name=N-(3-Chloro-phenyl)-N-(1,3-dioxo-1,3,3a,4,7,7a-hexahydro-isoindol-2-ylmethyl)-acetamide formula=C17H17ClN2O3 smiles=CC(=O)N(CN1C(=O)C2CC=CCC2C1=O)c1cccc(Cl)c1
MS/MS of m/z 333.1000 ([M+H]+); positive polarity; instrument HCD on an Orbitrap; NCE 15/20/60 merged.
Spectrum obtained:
strong (>30%): 81.070 140.026 152.070 194.081
medium (5-30%): 79.054 182.037 333.100
weak (<5%): 43.018 58.028 164.070 182.081 291.090
